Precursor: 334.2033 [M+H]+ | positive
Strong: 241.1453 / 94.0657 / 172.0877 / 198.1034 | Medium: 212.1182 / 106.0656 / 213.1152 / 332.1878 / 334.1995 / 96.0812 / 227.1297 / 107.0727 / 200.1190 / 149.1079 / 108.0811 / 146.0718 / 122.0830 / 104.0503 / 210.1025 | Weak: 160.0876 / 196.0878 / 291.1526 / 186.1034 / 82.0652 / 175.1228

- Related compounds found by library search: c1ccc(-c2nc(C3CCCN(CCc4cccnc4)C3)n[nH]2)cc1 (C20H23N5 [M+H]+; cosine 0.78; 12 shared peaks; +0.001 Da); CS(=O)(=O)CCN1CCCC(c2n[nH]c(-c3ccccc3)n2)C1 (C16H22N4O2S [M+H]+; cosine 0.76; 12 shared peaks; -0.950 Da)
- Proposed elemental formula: C20H23N5
- Give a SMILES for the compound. Cc1cc(CN2CCCC(c3n[nH]c(-c4ccccc4)n3)C2)ccn1
- Which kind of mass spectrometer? Bruker timsTOF Pro 2
- Which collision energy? 40 eV
- Collision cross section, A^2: 180.6
